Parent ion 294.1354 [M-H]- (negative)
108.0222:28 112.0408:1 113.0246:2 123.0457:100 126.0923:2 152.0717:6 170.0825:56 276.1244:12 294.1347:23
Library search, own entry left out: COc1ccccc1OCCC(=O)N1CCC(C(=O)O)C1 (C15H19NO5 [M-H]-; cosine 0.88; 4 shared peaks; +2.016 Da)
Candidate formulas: C15H21NO5 (+2.4 ppm), C13H23F2NO2S (+3.1 ppm), C13H18FN5O2 (-6.0 ppm), C16H22FNOS (+7.0 ppm); 19 CHNOPSFCl formulas within 10 ppm
What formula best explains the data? C15H21NO5
Identify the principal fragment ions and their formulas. 276.1244 C15H18NO4-, 170.0825 C8H12NO3-, 152.0717 C8H10NO2-, 123.0457 C7H7O2-, 108.0222 C6H4O2-
What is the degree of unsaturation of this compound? 6
Report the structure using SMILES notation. COc1ccccc1OC(C)CNC(=O)C(C)CC(=O)O
Instrument: Bruker timsTOF Pro 2
Energy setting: 20 eV
Collision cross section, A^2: 173.9
